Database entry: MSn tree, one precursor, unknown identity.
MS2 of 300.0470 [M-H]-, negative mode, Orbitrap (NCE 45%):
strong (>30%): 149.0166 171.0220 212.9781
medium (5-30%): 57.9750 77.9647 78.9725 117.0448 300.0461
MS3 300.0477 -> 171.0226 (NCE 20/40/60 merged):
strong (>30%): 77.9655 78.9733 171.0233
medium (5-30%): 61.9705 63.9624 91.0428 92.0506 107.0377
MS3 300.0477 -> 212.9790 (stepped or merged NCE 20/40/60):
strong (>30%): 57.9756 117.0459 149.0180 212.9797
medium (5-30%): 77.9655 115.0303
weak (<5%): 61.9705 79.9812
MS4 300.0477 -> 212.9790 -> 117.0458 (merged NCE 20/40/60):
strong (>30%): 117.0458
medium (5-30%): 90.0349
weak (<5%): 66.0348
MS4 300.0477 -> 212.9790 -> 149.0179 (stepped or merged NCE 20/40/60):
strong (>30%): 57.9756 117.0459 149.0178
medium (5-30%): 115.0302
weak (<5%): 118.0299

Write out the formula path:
C11H14N3O3S2- -(C5H7NOS)-> C6H7N2O2S-
C11H14N3O3S2- -(C4H9NO)-> C7H5N2O2S2- -(O2S)-> C7H5N2S-
Which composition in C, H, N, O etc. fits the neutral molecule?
C11H15N3O3S2
Structure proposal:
C1CN(C(=S)Nc2ccc(S(N)(=O)=O)cc2)CCO1
Which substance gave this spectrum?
N-(4-sulfamoylphenyl)morpholine-4-carbothioamide
